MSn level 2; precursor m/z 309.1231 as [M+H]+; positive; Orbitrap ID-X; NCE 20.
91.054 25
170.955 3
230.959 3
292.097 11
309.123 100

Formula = C18H16N2O3
Precursor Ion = C18H17N2O3+
Fragments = 292.097 C18H14NO3+; 91.054 C7H7+
Rdbe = 12
Smiles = COc1ccc2oc(=NCc3ccccc3)c(C(N)=O)cc2c1
